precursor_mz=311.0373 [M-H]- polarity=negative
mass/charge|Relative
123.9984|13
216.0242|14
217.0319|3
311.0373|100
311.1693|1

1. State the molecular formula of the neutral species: C17H12O4S
2. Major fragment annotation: 216.0242 C12H8O2S-, 123.9984 C6H4OS-
3. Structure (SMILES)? O=C(Oc1ccc(Sc2ccc(O)cc2)cc1)c1ccco1
4. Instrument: Orbitrap ID-X
5. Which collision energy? 20% (normalized)
